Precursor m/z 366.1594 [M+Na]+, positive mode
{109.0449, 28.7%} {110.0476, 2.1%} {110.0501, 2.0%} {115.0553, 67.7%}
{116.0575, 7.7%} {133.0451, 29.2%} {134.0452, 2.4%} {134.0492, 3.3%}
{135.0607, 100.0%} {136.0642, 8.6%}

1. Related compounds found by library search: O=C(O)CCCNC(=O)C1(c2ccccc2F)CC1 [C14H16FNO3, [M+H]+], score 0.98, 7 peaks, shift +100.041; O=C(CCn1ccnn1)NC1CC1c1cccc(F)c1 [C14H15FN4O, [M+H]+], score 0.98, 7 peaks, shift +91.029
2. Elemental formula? C19H22FN3O2
3. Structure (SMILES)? Cc1cc(CN2CCN(C(=O)C3(c4ccc(F)cc4)CC3)CC2)no1
4. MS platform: Bruker timsTOF Pro 2
5. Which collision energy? 60 eV
6. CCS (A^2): 177.8
